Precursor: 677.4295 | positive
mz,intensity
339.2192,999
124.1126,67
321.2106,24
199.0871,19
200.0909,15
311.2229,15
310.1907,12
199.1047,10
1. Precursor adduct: [2M+H]+
2. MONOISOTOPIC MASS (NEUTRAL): 338.2107
3. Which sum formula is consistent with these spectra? C20H26N4O
4. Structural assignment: Cc1ccc(-n2nc(C(=O)NC3CC3C3CCNCC3)cc2C)cc1
5. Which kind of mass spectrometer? Bruker timsTOF Pro 2
6. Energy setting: 40 eV
7. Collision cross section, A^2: 285.8
